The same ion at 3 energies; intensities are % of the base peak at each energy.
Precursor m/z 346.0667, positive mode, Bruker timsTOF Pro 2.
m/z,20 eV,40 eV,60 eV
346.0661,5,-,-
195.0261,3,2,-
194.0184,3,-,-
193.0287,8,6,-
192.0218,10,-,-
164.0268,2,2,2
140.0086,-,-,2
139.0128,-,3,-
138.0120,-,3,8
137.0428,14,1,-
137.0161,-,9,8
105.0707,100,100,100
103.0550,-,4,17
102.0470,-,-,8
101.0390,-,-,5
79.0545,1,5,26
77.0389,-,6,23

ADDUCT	[M+H]+
FRAGMENTS	137.0428 C8H9S+, 105.0707 C8H9+, 103.0550 C8H7+, 79.0545 C6H7+, 77.0389 C6H5+
FORMULA	C18H16ClNO2S
SMILES	Cc1ccc(CS(=O)Cc2coc(-c3ccccc3Cl)n2)cc1
